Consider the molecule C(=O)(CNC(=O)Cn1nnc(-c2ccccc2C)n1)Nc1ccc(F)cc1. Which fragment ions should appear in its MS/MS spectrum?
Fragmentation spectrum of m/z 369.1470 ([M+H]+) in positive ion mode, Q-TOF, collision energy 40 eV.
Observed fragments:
TALL (> 30 %):
145.077, 174.103, 124.056 [C7H7FN+], 146.084, 118.066
MEDIUM (5–30 %):
202.098, 131.061 [C8H7N2+], 152.051 [C8H7FNO+], 230.105, 147.091 [C9H11N2+], 112.056 [C6H7FN+], 209.072 [C10H10FN2O2+], 187.075, 132.081, 117.058, 151.067 [C8H8FN2+]
Collision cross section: 195.3
